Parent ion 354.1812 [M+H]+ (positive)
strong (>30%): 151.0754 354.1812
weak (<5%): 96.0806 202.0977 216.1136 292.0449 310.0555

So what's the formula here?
C20H23N3O3
Structure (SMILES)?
COc1cc(CN2CCN(c3nc4ccccc4o3)CC2)cc(OC)c1
Instrument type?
Orbitrap ID-X
Which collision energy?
20% (normalized)
